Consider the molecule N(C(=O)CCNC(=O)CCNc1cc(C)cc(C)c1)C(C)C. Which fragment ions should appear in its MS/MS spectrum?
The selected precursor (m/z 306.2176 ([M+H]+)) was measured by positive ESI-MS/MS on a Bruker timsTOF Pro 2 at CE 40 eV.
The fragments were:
abundant, above 30% of base peak: 134.097. less abundant, 5-30%: 114.056, 114.092. low abundance, below 5%: 72.046, 105.071, 106.078, 107.086, 131.119.
